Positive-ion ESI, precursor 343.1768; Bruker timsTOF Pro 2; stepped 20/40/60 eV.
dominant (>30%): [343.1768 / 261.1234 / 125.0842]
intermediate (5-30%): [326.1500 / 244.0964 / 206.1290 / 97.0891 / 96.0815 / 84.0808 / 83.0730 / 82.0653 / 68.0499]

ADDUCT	[M+H]+
FORMULA	C18H22N4O3
SMILES	Cc1cnn(CC2CCCN2C(=O)COc2cccc(C(N)=O)c2)c1
